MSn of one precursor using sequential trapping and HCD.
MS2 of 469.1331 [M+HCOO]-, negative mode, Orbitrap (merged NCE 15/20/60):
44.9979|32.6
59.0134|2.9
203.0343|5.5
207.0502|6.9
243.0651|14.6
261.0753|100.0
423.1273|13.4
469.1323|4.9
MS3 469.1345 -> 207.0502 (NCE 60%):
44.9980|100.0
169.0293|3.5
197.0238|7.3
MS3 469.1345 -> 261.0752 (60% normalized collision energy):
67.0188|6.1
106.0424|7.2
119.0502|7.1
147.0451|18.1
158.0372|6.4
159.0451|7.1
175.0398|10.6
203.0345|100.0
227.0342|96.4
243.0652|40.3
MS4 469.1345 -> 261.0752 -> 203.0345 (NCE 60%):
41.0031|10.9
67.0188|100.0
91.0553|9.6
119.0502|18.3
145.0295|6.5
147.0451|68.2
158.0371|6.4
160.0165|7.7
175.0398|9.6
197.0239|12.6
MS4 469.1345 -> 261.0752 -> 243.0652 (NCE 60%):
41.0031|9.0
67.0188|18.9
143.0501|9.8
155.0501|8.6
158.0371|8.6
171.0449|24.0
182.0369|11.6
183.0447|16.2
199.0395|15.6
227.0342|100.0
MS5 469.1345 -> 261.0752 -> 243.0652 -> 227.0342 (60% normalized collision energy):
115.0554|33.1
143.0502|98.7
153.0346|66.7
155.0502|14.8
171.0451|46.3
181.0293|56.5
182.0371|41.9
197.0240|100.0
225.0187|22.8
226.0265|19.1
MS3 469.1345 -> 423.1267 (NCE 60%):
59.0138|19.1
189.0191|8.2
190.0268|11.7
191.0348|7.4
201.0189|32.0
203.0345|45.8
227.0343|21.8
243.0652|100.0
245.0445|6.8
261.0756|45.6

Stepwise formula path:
C21H25O12- -(C7H12O7)-> C14H13O5- -(C3H6O)-> C11H7O4-
C21H25O12- -(C7H12O7)-> C14H13O5- -(H2O)-> C14H11O4- -(CH4)-> C13H7O4-
C21H25O12- -(CH2O2)-> C20H23O10-
Question: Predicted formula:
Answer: C20H24O10
Question: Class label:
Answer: Coumarins and derivatives / Coumarin glycosides
Question: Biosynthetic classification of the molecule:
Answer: Shikimates and Phenylpropanoids; Coumarins
Question: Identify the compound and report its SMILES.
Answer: O1c2c(cc3ccc(=O)oc3c2OC2OC(CO)C(O)C(O)C2O)CC1C(C)(C)O
Question: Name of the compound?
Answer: Rutarin
